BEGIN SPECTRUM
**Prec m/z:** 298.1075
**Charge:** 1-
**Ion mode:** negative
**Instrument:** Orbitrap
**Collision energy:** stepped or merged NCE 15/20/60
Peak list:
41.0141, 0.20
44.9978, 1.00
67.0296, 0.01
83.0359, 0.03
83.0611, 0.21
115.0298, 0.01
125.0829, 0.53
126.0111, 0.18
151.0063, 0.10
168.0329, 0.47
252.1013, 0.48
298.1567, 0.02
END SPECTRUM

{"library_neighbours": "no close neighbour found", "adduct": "[M+HCOO]-", "formula": "C11H16ClN5", "precursor_ion": "C12H17ClN5O2-", "fragments": "252.1013 C11H15ClN5-; 168.0329 C7H7ClN3-; 125.0829 C5H9N4-", "class": "Guanidines", "groups": "aniline nitrogen, guanidine, benzene ring, aryl chloride", "name": "chlorguanide", "smiles": "CC(C)N=C(N)N=C(N)Nc1ccc(Cl)cc1"}
